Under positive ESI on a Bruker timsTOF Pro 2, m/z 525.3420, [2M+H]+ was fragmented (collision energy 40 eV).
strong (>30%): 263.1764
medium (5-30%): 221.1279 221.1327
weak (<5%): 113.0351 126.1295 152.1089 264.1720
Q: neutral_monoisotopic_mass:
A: 262.1681
Q: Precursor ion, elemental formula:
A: C30H45N4O4+
Q: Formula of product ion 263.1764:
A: C15H23N2O2+
Q: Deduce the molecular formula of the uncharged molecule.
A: C15H22N2O2
Q: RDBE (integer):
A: 6
Q: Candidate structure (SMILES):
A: CC(C)c1cc(C(=O)N2CC3CCCCC3C2)on1
Q: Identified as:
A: 2-[3-(propan-2-yl)-1,2-oxazole-5-carbonyl]-octahydro-1H-isoindole
